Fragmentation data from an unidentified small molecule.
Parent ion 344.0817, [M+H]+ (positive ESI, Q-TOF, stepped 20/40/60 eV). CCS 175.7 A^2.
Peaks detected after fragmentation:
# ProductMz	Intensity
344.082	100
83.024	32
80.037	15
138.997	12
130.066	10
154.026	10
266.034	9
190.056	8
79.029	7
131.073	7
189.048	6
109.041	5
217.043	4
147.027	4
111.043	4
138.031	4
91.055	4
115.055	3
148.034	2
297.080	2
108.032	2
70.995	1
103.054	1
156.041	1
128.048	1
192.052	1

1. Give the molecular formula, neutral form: C15H13N5O3S
2. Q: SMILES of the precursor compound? Cn1ncc([N+](=O)[O-])c1C(=O)Nc1nc(Cc2ccccc2)cs1
